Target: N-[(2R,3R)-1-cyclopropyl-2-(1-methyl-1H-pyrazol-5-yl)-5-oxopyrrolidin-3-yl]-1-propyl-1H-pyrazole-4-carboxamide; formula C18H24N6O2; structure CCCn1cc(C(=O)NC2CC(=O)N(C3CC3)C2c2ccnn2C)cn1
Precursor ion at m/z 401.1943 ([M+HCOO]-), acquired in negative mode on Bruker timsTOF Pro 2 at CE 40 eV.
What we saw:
over 30%:
202.0985 / 152.0826 / 355.1870
5 to 30%:
161.0590 / 174.0687
up to 5%:
187.0760 / 272.1499 / 162.0673
CCS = 275.9
